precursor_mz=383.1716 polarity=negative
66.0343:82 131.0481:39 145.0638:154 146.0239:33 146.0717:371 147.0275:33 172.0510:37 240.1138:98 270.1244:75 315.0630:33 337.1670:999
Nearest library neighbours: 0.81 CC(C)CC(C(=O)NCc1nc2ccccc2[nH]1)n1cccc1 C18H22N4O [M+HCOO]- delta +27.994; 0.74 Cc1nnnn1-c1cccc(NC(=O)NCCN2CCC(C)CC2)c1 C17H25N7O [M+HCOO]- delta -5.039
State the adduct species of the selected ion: [M+HCOO]-
Neutral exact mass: 338.1743
State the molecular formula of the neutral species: C19H22N4O2
Assigned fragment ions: 240.1138 C14H14N3O-, 146.0717 C8H8N3-, 145.0638 C8H7N3-
Structure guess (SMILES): Cc1nc2ccc(NC(=O)CC3(n4cccc4)CCOCC3)cc2[nH]1
Which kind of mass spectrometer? Orbitrap ID-X
Which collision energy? NCE 15/20/60 merged
